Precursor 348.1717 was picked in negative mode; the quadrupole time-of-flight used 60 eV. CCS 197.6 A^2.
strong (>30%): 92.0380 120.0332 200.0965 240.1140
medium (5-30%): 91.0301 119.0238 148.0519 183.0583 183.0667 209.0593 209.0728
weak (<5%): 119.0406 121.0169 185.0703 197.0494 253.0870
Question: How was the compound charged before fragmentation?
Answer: [M-H]-
Question: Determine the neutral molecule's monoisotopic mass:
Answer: 349.1790
Question: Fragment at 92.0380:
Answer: C5H4N2-
Question: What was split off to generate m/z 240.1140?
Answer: C7H8O
Question: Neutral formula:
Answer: C21H23N3O2
Question: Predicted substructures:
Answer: amide; benzene ring; pyridine
Question: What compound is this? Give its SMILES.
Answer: CN(Cc1ccccc1)C(=O)c1ccc(NC(=O)C2(C)C=CCC2)nc1
Question: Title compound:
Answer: N-benzyl-N-methyl-6-(1-methylcyclopent-2-ene-1-amido)pyridine-3-carboxamide
